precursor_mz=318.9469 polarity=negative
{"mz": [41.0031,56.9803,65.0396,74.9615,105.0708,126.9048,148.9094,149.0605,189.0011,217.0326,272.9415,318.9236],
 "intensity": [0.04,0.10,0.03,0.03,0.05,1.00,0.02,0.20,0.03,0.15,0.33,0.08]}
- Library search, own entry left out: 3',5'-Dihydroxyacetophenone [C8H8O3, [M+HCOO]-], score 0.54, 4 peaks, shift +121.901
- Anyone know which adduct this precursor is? [M+HCOO]-
- Molecular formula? C9H7IO2
- For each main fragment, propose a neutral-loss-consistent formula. 272.9415 C9H6IO2-, 126.9048 I-
- Mass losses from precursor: CH2O2 (formic acid from the adduct) to 272.9415
- Key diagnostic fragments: 126.9048 = iodide
- Compound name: 4-iodocubane-1-carboxylic acid
- In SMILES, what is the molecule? O=C(O)C12C3C4C1C1C2C3C41I
- Which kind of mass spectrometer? Orbitrap ID-X, MSn scans merged into one pseudo-MS2
- Collision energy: NCE 20/40/45/60 merged
